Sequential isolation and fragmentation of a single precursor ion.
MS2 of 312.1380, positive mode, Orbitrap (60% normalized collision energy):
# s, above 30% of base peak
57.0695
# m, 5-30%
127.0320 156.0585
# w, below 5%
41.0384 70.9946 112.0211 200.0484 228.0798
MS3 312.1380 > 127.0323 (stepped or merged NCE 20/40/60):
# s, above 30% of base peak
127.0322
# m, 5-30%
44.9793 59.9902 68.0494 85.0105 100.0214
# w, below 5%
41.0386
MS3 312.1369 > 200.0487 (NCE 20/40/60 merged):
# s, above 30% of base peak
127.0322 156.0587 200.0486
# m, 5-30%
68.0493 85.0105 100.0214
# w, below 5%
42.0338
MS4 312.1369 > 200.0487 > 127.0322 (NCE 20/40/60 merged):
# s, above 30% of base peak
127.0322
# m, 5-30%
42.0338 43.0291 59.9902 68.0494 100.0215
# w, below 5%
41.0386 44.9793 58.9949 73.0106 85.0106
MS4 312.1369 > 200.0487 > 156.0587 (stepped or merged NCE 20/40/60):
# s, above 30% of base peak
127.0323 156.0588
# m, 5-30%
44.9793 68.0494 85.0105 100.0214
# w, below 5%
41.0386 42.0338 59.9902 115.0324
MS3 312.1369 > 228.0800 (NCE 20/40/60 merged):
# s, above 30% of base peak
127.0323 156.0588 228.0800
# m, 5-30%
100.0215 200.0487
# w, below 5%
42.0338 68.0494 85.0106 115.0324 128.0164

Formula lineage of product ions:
C14H22N3O3S+ -(C9H15NO3)-> C5H7N2S+
C14H22N3O3S+ -(C7H12O)-> C7H10N3O2S+ -(C2H3NO2)-> C5H7N2S+
C14H22N3O3S+ -(C7H12O)-> C7H10N3O2S+ -(CO2)-> C6H10N3S+
C14H22N3O3S+ -(C5H8O)-> C9H14N3O2S+
1. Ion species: [M+H]+
2. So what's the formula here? C14H21N3O3S
3. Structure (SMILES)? CCOC(=O)N1CCc2nc(NC(=O)C(C)(C)C)sc2C1
